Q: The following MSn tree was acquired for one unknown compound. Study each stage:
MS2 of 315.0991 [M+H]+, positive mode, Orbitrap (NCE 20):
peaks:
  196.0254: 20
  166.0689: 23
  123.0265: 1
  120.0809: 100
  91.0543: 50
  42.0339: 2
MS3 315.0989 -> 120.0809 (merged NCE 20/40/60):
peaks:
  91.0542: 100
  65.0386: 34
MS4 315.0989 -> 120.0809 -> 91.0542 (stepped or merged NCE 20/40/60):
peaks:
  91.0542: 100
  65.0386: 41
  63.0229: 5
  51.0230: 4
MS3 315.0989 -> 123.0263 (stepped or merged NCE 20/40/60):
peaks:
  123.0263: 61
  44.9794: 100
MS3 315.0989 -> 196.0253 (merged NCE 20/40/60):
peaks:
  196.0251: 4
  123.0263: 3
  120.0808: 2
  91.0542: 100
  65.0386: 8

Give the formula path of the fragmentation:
C17H19N2S2+ -(C9H9NS2)-> C8H10N+ -(CH3N)-> C7H7+
C17H19N2S2+ -(C8H9N)-> C9H10NS2+
1. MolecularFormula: C17H18N2S2
2. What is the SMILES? S=C1SCN(Cc2ccccc2)CN1Cc1ccccc1
3. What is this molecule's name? Sulbentine
